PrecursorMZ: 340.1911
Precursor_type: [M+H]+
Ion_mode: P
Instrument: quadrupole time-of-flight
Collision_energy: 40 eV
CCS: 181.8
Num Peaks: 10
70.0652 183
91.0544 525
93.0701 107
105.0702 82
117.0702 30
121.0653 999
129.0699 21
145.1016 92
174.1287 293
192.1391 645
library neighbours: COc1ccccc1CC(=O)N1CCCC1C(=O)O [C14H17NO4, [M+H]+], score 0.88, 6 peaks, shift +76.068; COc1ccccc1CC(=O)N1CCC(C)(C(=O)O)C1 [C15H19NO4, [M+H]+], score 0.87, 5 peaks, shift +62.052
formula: C21H25NO3
fragments: 192.1391 C12H18NO+, 121.0653 C8H9O+, 91.0544 C7H7+
groups: amide, alcohol, methoxy, benzene ring, piperidine
smiles: c1ccccc1C1CCN(C(=O)Cc2ccccc2OC)CC1CO
name: 1-[(3R,4R)-3-(hydroxymethyl)-4-phenylpiperidin-1-yl]-2-(2-methoxyphenyl)ethan-1-one
